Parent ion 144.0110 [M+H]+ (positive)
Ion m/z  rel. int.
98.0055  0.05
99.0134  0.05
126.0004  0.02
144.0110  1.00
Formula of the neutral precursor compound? C5H5NO2S
Write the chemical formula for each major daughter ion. 99.0134 C4H5NS+, 98.0055 C4H4NS+
Translate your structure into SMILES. O=C(O)Cc1cncs1
Identified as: 2-(Thiazol-5-yl)acetic acid
MS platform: Orbitrap ID-X
Energy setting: NCE 20%
